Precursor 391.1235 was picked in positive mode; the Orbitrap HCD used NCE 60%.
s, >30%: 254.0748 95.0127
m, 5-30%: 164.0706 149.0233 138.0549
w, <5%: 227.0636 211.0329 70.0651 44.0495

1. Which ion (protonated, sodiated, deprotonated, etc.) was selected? [M+H]+
2. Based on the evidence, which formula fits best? C21H18N4O2S
3. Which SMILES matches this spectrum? c1ccccc1-c1csc2ncnc(N3CCN(C(=O)c4ccco4)CC3)c12
